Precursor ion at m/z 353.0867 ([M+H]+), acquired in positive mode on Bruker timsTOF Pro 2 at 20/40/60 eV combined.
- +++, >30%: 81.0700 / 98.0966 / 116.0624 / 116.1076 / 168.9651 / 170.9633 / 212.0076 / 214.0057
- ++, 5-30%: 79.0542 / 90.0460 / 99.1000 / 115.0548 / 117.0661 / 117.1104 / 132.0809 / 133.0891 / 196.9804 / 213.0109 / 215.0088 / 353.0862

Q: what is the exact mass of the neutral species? 352.0786
Assign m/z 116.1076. C6H14NO+
Precursor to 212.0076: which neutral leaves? C7H11NO2
Which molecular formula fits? C16H21BrN2O2
Degrees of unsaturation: 7
Structural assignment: C1C(NC(=O)NC2CCCCC2O)C1c1ccc(Br)cc1
